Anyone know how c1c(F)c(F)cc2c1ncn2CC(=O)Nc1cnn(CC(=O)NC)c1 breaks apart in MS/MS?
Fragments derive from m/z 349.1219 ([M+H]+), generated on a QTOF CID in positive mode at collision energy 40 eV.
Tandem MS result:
81.045 : 154; 94.041 : 79; 96.056 : 54; 108.056 : 531; 109.040 : 71; 111.056 : 153; 121.040 : 81; 136.051 : 1000; 138.067 : 101; 155.042 : 614;
167.041 : 224; 167.093 : 251; 195.036 : 85; 261.057 : 48; 290.084 : 162; 349.124 : 68
